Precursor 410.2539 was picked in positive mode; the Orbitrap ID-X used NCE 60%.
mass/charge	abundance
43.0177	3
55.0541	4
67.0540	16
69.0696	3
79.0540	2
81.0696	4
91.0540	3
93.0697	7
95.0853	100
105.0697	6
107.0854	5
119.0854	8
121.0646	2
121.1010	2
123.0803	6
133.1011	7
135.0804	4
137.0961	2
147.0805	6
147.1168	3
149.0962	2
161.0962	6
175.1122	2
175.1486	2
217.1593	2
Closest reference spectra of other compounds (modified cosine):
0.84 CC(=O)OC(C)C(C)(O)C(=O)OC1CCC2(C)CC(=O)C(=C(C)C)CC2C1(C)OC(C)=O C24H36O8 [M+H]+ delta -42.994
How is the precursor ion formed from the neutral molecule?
[M+NH4]+
Candidate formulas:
C22H32O6 (+0.5 ppm), C20H32ClF3N2 (-1.4 ppm), C17H33ClN4O4 (+2.7 ppm); 30 CHNOPSFCl formulas within 5 ppm
Provide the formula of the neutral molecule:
C22H32O6
Fragment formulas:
119.0854 C9H11+; 95.0853 C7H11+; 67.0540 C5H7+
How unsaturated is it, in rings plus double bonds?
7
What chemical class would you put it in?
Prenol lipids / Sesquiterpenoids
Origin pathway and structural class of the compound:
Terpenoids; Sesquiterpenoids
Annotation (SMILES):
CC(=O)OC1(C)C(OC(=O)C2(C)OC2C)CCC2(C)CC(=O)C(=C(C)C)CC21
Typical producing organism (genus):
Pluchea
